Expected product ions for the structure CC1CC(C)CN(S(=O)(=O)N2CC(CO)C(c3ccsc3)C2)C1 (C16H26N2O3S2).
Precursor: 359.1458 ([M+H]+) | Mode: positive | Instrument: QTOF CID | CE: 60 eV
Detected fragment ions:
dominant (above 30% of base peak): 97.0112 [C5H5S+]; 98.0969 [C6H12N+]; 112.1125 [C7H14N+]; 123.0267 [C7H7S+]. intermediate (5-30%): 77.0389 [C6H5+]; 79.0547 [C6H7+]; 83.0860 [C6H11+]; 115.0545; 135.0266 [C8H7S+]; 137.0425 [C8H9S+]; 149.0297 [C8H7NS+].
